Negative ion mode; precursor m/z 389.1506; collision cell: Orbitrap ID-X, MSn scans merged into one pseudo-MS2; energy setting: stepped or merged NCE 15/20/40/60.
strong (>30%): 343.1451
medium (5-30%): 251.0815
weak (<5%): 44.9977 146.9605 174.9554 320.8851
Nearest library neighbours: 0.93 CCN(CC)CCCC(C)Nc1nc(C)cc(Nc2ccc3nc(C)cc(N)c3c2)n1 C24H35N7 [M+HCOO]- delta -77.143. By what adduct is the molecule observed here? [M+HCOO]-. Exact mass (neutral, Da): 344.1525. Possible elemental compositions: C22H20N2O2 (-0.2 ppm), C14H30ClFN2S2 (+0.3 ppm), C14H24N4O4S (+1.7 ppm), C17H21ClN6 (+2.3 ppm), C12H26FN2O6P (+3.3 ppm); 31 CHNOPSFCl formulas within 5 ppm. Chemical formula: C22H20N2O2. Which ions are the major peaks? 343.1451 C22H19N2O2-, 251.0815 C15H11N2O2-. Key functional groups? amide, benzene ring. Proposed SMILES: Cc1ccc(C(=O)Nc2cccc(NC(=O)c3ccc(C)cc3)c2)cc1.
